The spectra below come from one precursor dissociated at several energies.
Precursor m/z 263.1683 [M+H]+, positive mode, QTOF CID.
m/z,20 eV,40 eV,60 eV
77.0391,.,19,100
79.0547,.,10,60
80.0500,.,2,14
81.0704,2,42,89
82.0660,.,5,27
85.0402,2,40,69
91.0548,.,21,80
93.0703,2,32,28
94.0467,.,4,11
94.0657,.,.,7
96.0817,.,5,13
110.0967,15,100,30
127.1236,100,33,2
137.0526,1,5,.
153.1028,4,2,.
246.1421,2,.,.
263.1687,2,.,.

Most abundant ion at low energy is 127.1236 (C7H15N2+); at high energy it is 77.0391 (C6H5+).
1. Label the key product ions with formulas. 127.1236 C7H15N2+, 110.0967 C7H12N+, 96.0817 C6H10N+, 94.0467 C3H6F2N+, 93.0703 C7H9+, 85.0402 C3H5N2O+, 82.0660 C5H8N+, 81.0704 C6H9+
2. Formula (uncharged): C11H20F2N4O
3. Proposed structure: C(N)C(F)(F)CNC(=O)N1CC(N)C2(CCC2)C1
